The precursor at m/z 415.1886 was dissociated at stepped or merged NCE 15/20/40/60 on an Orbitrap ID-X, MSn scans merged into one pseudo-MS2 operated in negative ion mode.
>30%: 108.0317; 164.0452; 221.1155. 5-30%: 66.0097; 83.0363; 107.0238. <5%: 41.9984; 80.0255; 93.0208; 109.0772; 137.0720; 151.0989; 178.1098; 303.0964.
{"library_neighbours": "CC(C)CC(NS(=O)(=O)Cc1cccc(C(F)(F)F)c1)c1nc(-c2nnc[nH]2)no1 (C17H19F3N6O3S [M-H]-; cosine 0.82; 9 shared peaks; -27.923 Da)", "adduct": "[M-H]-", "candidate_formulas": "C23H24N6O2 (-0.5 ppm), C22H28N2O6 (+2.7 ppm), C11H27F2N10O3P (-3.5 ppm), C18H34ClFO7 (-4.4 ppm); 64 CHNOPSFCl formulas within 5 ppm", "formula": "C23H24N6O2", "fragments": "221.1155 C9H13N6O-, 164.0452 C5H4N6O-, 108.0317 C3H2N5-", "rdbe": "15", "smiles": "c1cccc(-c2ccc(CC(=O)NC(CC(C)C)c3nc(-c4ncn[nH]4)no3)cc2)c1"}
